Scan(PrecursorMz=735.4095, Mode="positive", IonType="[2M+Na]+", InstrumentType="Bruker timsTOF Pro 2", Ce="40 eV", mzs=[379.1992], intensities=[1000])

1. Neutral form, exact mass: 356.2100
2. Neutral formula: C21H28N2O3
3. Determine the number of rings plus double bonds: 9
